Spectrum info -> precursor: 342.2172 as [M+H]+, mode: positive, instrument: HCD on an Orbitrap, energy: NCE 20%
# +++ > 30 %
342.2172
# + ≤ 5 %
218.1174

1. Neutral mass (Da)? 341.2103
2. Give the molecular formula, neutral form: C20H27N3O2
3. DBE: 9
4. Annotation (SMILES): CCOc1cc2nccc(N3CC4CN(C)CC4C3)c2cc1OCC
